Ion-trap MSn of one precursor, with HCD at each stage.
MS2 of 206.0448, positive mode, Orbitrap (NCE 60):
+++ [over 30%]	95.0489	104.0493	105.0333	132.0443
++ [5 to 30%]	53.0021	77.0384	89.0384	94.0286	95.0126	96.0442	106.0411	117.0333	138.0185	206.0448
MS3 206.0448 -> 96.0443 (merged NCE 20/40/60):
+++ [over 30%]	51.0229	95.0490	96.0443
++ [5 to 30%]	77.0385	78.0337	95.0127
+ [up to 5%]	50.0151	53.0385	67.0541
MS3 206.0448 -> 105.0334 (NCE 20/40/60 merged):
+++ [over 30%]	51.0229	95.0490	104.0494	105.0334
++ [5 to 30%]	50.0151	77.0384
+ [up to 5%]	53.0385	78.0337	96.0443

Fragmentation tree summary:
C10H8NO4+ -(C5H2O3)-> C5H6NO+
1. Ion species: [M+H]+
2. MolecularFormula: C10H7NO4
3. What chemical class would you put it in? Organoheterocyclic compounds / Pyridines and derivatives
4. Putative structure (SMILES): O=C(O)c1ccc(-c2ccco2)[nH]c1=O
